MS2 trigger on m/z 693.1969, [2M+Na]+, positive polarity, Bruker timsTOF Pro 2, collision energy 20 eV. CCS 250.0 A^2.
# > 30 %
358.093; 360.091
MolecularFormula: C16H18ClN3O3.
